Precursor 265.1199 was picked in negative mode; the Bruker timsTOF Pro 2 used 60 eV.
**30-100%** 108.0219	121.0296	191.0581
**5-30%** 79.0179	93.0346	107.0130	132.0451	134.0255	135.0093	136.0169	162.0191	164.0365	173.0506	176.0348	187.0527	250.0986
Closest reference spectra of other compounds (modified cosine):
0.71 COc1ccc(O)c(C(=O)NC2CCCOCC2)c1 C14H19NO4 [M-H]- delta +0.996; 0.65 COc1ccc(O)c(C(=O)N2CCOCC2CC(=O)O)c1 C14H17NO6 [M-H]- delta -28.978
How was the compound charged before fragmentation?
[M-H]-
Elemental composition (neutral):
C13H18N2O4
Fragment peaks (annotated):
191.0581 C10H9NO3-, 121.0296 C7H5O2-, 108.0219 C6H4O2-, 107.0130 C6H3O2-, 79.0179 C5H3O-
Double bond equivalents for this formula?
6
2D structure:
COc1ccc(O)c(C(=O)NCC2CNCCO2)c1
Compound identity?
2-hydroxy-5-methoxy-N-[(morpholin-2-yl)methyl]benzamide
